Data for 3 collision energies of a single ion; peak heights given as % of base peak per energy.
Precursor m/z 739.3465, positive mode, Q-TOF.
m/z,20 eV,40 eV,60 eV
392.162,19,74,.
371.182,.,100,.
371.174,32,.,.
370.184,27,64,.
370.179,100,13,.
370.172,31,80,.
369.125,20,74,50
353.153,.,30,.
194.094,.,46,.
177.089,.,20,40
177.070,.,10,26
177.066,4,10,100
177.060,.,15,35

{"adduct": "[2M+H]+", "fragments": "194.094 C9H12N3O2+, 177.066 C9H9N2O2+", "formula": "C20H23N3O4", "smiles": "O1COc2ccc(C(C)(C)CNC(=O)c3ccc(CNC(N)=O)cc3)cc21", "name": "N-[2-(1,3-dioxaindan-5-yl)-2-methylpropyl]-4-[(carbamoylamino)methyl]benzamide"}
